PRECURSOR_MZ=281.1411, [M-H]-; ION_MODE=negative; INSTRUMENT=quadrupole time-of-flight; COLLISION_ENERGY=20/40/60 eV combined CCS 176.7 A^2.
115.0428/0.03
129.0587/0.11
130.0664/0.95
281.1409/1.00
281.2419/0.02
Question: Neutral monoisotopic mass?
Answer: 282.1481
Question: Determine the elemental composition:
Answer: C16H18N4O
Question: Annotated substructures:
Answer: amide; benzene ring; indole; pyrazole
Question: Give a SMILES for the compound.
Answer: c1cc(C)cc2cc(C(=O)Nc3c(C)nn(C)c3C)[nH]c12
